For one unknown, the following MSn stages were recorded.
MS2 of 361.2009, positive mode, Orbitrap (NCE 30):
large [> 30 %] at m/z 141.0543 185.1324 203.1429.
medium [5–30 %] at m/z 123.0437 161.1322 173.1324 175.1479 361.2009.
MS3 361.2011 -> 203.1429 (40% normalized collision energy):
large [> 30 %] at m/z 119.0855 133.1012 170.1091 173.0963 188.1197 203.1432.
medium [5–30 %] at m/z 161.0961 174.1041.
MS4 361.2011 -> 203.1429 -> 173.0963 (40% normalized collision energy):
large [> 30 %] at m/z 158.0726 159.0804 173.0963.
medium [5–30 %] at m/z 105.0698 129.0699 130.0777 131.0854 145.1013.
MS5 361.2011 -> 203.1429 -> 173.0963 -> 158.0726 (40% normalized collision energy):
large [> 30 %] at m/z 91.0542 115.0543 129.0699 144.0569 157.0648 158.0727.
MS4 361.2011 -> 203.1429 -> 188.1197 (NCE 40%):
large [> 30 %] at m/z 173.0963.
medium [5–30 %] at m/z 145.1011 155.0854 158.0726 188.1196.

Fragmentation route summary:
C21H29O5+ -(C7H10O4)-> C14H19O+ -(C2H6)-> C12H13O+ -(CH3)-> C11H10O+
C21H29O5+ -(C7H10O4)-> C14H19O+ -(CH3)-> C13H16O+
Which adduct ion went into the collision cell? [M+H]+. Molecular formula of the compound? C21H28O5. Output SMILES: CC1CC(=O)C2=C(O1)OC1(C)CCC3C(C)(C)C4OC4C(=O)C3(C)C1C2.
